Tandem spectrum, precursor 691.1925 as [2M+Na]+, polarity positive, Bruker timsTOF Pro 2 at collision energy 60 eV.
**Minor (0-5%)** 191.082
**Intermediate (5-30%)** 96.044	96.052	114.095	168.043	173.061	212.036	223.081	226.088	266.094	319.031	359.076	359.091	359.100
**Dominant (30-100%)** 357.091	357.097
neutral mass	334.1021
formula	C13H22N2O4S2
fragments	212.036 C7H11NNaO3S+; 96.044 C5H6NO+
groups	amide, sulfonamide, thioether, furan
smiles	S(=O)(=O)(c1ccc(CSCC(=O)N(C)C(C)C)o1)N(C)C
name	2-({[5-(dimethylsulfamoyl)furan-2-yl]methyl}sulfanyl)-N-methyl-N-(propan-2-yl)acetamide
